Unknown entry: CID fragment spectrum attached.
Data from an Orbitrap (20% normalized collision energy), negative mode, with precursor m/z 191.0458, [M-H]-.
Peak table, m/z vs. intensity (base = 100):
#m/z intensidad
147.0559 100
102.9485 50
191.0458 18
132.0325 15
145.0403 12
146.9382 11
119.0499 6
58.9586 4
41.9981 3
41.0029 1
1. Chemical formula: C9H8N2O3
2. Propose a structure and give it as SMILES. O=C(O)Cn1[nH]c2ccccc2c1=O
